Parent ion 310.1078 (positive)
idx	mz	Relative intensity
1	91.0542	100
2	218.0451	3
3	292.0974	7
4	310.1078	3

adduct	[M+H]+
neutral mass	309.1001
formula	C18H15NO4
fragments	292.0974 C18H14NO3+; 91.0542 C7H7+
diagnostic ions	91.0542 = benzyl/tropylium
name	7ACC2
smiles	CN(Cc1ccccc1)c1ccc2cc(C(=O)O)c(=O)oc2c1
instrument	Orbitrap ID-X
collision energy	NCE 45
